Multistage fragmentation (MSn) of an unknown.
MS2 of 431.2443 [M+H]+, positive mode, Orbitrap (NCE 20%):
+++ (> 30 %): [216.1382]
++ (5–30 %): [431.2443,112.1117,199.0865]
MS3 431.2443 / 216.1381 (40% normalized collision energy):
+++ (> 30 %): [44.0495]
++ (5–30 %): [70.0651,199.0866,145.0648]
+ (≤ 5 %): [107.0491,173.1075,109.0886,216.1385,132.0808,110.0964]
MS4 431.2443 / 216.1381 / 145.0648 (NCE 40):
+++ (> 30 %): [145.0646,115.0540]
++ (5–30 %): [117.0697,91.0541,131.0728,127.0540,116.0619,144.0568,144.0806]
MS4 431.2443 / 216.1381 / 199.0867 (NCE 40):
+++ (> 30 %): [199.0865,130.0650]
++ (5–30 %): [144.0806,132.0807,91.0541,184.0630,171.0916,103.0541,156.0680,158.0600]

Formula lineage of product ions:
C26H31N4O2+, minus C12H13N3O gives C14H18NO+, minus C4H9N gives C10H9O+
Formula: C26H30N4O2
Smiles: Cc1ccccc1-n1ncc(C(=O)NC2CC3(CCN(C)CC3)Oc3ccccc32)c1C
